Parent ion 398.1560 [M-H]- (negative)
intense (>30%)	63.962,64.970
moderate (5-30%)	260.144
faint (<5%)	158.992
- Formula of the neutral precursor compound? C18H26FN3O4S
- Exercise: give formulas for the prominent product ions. 260.144 C11H22N3O2S-, 64.970 HO2S-, 63.962 O2S-
- Identified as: 3-fluoro-5-({4-[(1-methylpiperidin-2-yl)methyl]piperazin-1-yl}sulfonyl)benzoic acid
- Structure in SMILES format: O=C(O)c1cc(F)cc(S(=O)(=O)N2CCN(CC3CCCCN3C)CC2)c1
- Instrument: Orbitrap ID-X
- CE: NCE 60%
